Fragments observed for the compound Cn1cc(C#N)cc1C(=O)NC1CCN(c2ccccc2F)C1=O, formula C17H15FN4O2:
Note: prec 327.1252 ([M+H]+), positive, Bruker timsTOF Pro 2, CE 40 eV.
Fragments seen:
strong (>30%): 133.0407
medium (5-30%): 78.0346 105.0454 122.0414 [C7H5FN+] 124.0564 [C7H7FN+] 150.0727 [C9H9FN+] 178.0668 [C10H9FNO+]
